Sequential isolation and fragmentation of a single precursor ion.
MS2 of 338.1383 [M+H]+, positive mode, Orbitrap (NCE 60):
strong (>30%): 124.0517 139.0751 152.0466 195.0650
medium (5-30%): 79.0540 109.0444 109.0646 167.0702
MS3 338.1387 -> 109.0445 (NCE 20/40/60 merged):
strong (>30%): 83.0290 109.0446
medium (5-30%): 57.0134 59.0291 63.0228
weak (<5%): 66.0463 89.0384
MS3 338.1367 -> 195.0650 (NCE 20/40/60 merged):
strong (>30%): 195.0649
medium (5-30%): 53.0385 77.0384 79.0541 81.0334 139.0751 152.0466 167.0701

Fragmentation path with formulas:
C20H20NO4+ -(C10H9N)-> C10H11O4+
Q: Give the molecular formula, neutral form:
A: C20H19NO4
Q: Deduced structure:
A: COc1cc(C(=O)Nc2ccc3ccccc3c2)cc(OC)c1OC
